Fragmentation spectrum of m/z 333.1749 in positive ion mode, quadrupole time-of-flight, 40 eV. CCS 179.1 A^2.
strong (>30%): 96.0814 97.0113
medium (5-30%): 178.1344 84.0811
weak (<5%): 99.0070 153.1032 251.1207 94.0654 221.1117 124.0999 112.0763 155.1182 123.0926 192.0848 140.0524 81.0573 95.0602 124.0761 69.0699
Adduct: [M+H]+
Neutral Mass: 332.1671
Precursor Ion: C17H25N4OS+
Fragments: 178.1344 C10H16N3+, 153.1032 C8H13N2O+, 97.0113 C5H5S+, 96.0814 C6H10N+, 84.0811 C5H10N+
Formula: C17H24N4OS
Rdbe: 8
Groups: amide, tertiary amine, pyrrolidine, thiophene, pyrazole
Smiles: Cc1cnn(CC2CCCN2CC(=O)N(C)Cc2cccs2)c1
